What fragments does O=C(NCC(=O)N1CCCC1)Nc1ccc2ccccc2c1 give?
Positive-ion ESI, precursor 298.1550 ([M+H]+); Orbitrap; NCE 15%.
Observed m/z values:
    72.0807;102
    129.1023;999
    155.0816;284
